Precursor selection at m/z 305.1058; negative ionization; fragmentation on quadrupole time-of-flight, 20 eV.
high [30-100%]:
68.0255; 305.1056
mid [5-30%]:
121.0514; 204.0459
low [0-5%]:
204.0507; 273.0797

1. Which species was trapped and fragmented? [M-H]-
2. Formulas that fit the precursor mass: C13H23Cl2F3 (+0.6 ppm), C14H15FN4O3 (+0.8 ppm), C8H21Cl2FN6O (-2.3 ppm), C17H14N4O2 (+4.6 ppm); 46 CHNOPSFCl formulas within 10 ppm
3. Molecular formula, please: C14H15FN4O3
4. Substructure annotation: ester, amide, methoxy, benzene ring, aryl fluoride
5. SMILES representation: COC(=O)C(NC(=O)C(C)n1cncn1)c1ccccc1F
